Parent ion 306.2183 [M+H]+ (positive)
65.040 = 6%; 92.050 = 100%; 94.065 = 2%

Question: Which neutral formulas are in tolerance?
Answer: C10H27N9S (0.0 ppm), C17H27N3O2 (+2.3 ppm), C15H32NO3P (-3.1 ppm), C12H25F2N7 (-9.6 ppm); 9 CHNOPSFCl formulas within 10 ppm
Question: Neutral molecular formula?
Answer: C17H27N3O2
Question: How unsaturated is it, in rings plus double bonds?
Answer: 6
Question: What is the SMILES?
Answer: C1CCOC1CN(CC(=O)N(CC)CC)Cc1cccnc1
Question: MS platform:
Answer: Bruker timsTOF Pro 2
Question: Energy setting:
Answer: 60 eV
Question: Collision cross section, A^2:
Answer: 173.9
